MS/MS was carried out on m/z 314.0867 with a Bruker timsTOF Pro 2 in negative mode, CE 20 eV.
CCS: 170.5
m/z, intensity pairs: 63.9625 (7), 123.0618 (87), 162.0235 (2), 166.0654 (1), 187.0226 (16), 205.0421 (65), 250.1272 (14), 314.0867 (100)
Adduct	[M-H]-
Neutral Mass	315.0941
Candidate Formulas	C14H18FNO4S (-0.3 ppm), C12H12F3N5O2 (-1.1 ppm), C10H17N7OS2 (+1.2 ppm), C11H16F3NO6 (+3.2 ppm), C12H15F2N5OS (-8.1 ppm); 45 CHNOPSFCl formulas within 10 ppm
Formula	C14H18FNO4S
Fragments	205.0421 C7H11NO4S-; 63.9625 O2S-
Groups	amide; sulfone; benzene ring; aryl fluoride
Smiles	O=C(CS(=O)(=O)Cc1ccc(F)cc1)NCC1CCCO1
